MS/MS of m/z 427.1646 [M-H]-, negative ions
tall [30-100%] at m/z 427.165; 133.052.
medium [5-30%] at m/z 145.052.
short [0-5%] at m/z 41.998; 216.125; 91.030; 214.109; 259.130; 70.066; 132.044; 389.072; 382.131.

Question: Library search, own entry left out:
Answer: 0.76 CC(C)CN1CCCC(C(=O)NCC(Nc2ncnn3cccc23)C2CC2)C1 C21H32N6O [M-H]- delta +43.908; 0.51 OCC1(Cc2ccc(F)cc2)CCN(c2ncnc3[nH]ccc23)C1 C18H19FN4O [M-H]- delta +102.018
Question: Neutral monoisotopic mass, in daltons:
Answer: 428.1728
Question: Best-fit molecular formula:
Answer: C21H25ClN6O2
Question: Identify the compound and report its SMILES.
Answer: c1nc(N2CCC(N)(C(=O)NC(CCO)c3ccc(Cl)cc3)CC2)c2cc[nH]c2n1
Question: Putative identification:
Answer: capivasertib
Question: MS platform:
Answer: Orbitrap ID-X
Question: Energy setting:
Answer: NCE 20/45/60 merged
